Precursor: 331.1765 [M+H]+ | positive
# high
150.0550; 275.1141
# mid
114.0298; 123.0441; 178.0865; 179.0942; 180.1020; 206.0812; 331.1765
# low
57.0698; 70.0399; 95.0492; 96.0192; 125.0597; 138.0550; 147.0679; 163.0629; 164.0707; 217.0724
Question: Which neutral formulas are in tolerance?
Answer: C17H22N4O3 (+0.1 ppm), C10H22N10OS (-2.0 ppm), C11H23N8O2P (+3.2 ppm), C14H23FN4O4 (-3.4 ppm), C15H27N2O4P (-4.9 ppm); 22 CHNOPSFCl formulas within 5 ppm
Question: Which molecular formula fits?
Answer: C17H22N4O3
Question: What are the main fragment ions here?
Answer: 275.1141 C13H15N4O3+; 180.1020 C10H14NO2+; 179.0942 C10H13NO2+; 150.0550 C8H8NO2+; 123.0441 C7H7O2+
Question: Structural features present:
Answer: amide, methoxy, benzene ring
Question: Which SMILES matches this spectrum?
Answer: O=C(c1ncn(C(C)(C)C)n1)N1CC(C)Oc2ccc(OC)cc21
Question: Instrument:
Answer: Orbitrap ID-X
Question: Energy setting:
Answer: stepped or merged NCE 15/20/30/60
